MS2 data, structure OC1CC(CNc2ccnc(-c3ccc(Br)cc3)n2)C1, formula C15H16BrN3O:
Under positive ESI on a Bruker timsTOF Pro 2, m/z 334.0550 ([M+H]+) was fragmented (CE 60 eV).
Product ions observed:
dominant [over 30%]: 69.045 181.961 232.971 249.998 | intermediate [5 to 30%]: 103.042 109.077 154.949 155.062 171.081 205.961 290.029
Ion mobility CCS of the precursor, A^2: 173.2
